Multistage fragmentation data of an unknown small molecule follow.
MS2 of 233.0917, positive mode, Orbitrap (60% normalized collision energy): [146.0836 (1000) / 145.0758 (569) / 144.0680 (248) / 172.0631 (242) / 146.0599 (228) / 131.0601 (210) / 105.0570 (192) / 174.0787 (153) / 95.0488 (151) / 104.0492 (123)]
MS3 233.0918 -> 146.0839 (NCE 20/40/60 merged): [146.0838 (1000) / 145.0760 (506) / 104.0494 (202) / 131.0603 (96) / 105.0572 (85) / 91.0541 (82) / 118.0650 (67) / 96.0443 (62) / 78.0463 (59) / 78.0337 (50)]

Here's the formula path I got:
C12H13N2O3+ -(C3H3O3)-> C9H10N2+
{"adduct": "[M+H]+", "formula": "C12H12N2O3", "smiles": "COc1ccc(-n2nc(C(=O)O)cc2C)cc1"}
